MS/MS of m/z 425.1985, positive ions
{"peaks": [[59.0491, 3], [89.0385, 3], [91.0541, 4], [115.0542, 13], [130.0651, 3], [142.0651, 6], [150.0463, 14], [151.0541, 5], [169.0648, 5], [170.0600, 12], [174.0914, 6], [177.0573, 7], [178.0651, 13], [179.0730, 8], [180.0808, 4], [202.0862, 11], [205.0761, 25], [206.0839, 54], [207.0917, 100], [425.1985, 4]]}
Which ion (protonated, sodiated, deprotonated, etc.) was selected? [M+H]+. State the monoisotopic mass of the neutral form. 424.1899. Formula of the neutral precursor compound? C26H24N4O2. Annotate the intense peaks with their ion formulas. 207.0917 C14H11N2+, 206.0839 C14H10N2+, 205.0761 C14H9N2+. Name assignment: N-[1H-benzimidazol-2-yl(phenyl)methyl]-1-(2-methoxyethyl)-1H-indole-2-carboxamide. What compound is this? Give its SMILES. COCCn1c(C(=O)NC(c2ccccc2)c2nc3ccccc3[nH]2)cc2ccccc21. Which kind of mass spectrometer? Orbitrap ID-X, MSn scans merged into one pseudo-MS2. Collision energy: NCE 20/30/40/60 merged.
